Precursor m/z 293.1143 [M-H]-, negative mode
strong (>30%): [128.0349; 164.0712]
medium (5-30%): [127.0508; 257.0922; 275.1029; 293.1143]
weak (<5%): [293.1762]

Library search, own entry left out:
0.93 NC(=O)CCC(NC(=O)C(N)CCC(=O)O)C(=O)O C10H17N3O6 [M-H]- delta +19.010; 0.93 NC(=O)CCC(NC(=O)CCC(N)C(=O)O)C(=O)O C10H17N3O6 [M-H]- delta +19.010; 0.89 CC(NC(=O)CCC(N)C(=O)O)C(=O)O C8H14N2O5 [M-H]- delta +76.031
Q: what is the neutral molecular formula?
C14H18N2O5
Fragment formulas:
275.1029 C14H15N2O4-; 257.0922 C14H13N2O3-; 164.0712 C9H10NO2-; 128.0349 C5H6NO3-; 127.0508 C5H7N2O2-
Classification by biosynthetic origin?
Amino acids and Peptides; Small peptides; Dipeptides
Functional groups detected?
carboxylic acid; amide; primary amine; benzene ring
Candidate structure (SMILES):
C(=O)(O)C(N)CCC(=O)NC(Cc1ccccc1)C(=O)O
Compound:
H-gamma-glu-phe-oh
Which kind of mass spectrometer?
Orbitrap ID-X
Which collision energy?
20% (normalized)
